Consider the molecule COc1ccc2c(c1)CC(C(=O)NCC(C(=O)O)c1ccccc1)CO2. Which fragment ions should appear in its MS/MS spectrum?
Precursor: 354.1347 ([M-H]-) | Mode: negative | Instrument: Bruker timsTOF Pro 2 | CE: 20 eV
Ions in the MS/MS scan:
| m/z | rel. int. | ion |
|---|---|---|
| 148.052 | 80 | C9H8O2- |
| 163.077 | 240 | C10H11O2- |
| 176.072 | 48 | C10H10NO2- |
| 188.072 | 36 | C11H10NO2- |
| 206.083 | 999 | C11H12NO3- |
Collision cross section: 198.1
